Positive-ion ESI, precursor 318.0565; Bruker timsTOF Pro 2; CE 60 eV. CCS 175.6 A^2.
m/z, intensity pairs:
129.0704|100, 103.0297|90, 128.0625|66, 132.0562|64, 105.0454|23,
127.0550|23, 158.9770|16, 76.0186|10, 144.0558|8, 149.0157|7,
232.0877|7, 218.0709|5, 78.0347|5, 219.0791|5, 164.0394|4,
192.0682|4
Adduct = [M+H]+
Neutral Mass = 317.0487
Precursor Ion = C16H14Cl2N3+
Fragments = 158.9770 C7H5Cl2+; 132.0562 C7H6N3+; 129.0704 C10H9+; 128.0625 C10H8+; 127.0550 C10H7+; 105.0454 C6H5N2+; 103.0297 C6H3N2+; 76.0186 C5H2N+
Formula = C16H13Cl2N3
Rdbe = 11
Groups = aniline nitrogen, nitrile, benzene ring, pyridine, aryl chloride
Smiles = C1CN(c2cccc(C#N)n2)C(C)c2cc(Cl)cc(Cl)c21
